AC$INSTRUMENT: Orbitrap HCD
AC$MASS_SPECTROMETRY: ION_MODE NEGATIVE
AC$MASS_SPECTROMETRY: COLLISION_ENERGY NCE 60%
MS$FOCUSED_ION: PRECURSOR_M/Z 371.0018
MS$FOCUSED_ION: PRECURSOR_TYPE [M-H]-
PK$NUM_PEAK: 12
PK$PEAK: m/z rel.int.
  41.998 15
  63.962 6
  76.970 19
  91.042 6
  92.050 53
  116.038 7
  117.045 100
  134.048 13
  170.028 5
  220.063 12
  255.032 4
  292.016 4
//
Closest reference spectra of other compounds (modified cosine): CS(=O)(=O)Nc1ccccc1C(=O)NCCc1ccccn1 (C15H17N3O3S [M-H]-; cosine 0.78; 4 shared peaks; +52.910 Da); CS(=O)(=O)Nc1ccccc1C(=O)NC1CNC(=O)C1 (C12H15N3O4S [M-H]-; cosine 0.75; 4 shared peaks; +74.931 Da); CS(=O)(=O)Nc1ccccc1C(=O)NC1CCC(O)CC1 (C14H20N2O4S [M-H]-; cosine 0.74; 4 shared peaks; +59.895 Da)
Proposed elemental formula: C15H14Cl2N2O3S
Top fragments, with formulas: 220.063 C14H8N2O-, 134.048 C7H6N2O-, 117.045 C7H5N2-, 116.038 C7H4N2-, 92.050 C6H6N-, 91.042 C6H5N-, 76.970 CHO2S-, 41.998 CNO-
Which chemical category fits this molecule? Benzenoids > Benzene and substituted derivatives > Benzoic acids and derivatives
Suggested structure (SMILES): CS(=O)(=O)Nc1ccc(C(=O)NCc2ccc(Cl)cc2Cl)cc1
